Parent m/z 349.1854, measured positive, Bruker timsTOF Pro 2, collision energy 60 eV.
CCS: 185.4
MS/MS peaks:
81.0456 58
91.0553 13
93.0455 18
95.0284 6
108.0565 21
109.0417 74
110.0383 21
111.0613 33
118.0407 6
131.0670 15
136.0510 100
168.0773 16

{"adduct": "[M+H]+", "formula": "C15H23F3N4O2", "smiles": "COCCn1cc(NC(=O)N(C)C2CCCCC2C(F)(F)F)cn1"}
